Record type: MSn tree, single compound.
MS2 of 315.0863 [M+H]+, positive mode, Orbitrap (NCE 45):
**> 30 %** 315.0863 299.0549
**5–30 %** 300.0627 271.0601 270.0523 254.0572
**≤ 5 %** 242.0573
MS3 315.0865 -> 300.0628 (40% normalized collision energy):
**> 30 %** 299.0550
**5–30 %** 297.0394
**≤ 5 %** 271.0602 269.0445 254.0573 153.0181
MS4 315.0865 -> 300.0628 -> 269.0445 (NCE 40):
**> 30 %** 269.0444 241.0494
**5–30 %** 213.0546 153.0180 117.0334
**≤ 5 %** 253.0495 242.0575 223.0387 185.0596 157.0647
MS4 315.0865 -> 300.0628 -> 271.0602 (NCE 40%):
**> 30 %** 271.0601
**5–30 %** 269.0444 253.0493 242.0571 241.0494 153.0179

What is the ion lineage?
C17H15O6+ -(CH3)-> C16H12O6+ -(CH3O)-> C15H9O5+
C17H15O6+ -(CH3)-> C16H12O6+ -(CHO)-> C15H11O5+
Formula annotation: C17H14O6. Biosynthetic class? Shikimates and Phenylpropanoids / Flavonoids / Flavones. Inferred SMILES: COc1cc(O)c2c(=O)cc(-c3ccc(O)c(OC)c3)oc2c1. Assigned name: Velutin.
